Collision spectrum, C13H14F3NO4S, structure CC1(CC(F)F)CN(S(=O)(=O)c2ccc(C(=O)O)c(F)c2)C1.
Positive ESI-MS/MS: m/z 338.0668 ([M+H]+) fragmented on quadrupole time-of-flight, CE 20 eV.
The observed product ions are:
strong (>30%): 202.981 [C7H4FO4S+] 232.007 [C8H7FNO4S+] 338.066 [C13H15F3NO4S+]
medium (5-30%): 139.020
weak (<5%): 96.080 [C6H10N+] 99.060 [C6H8F+] 116.086 [C6H11FN+] 119.066 [C6H9F2+] 167.025 234.005
